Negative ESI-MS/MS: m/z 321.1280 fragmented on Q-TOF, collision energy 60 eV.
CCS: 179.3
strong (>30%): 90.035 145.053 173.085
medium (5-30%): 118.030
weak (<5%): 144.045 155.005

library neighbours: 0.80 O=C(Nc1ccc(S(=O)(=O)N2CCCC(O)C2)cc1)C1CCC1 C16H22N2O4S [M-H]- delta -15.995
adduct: [M-H]-
formula: C16H22N2O3S
smiles: O=S(=O)(c1cccc(NC(=O)C2CCC2)c1)N1CCCCC1
